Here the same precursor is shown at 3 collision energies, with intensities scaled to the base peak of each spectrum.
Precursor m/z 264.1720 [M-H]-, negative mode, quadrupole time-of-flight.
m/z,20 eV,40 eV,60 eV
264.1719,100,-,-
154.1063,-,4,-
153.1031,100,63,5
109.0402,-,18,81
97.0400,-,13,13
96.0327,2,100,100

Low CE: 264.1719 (C14H22N3O2-) most intense. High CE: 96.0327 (C4H4N2O-) most intense.
- Chemical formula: C14H23N3O2
- Annotation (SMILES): CC(C)Cn1[nH]c(CC(=O)NC2CCCC2)cc1=O
- Name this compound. N-cyclopentyl-2-[1-(2-methylpropyl)-5-oxo-2,5-dihydro-1H-pyrazol-3-yl]acetamide
